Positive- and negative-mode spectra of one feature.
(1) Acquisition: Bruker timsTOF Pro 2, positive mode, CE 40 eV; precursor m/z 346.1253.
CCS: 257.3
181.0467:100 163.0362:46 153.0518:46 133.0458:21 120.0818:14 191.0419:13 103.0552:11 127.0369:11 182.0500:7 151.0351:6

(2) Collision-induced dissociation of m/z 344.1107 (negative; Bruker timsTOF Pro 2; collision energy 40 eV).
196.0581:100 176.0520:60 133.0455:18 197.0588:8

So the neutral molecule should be 345.1180 from 346.1253 as [M+H]+, 345.1180 from 344.1107 as [M-H]-.
1. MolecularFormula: C19H17F2NO3
2. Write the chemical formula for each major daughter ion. from the [M+H]+ precursor, 181.0467 C10H7F2O+; 163.0362 C10H5F2+; 153.0518 C9H7F2+; 151.0351 C9H5F2+; 127.0369 C7H5F2+
3. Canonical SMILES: O=C(O)C(CNC(=O)C1CC1c1cccc(F)c1F)c1ccccc1
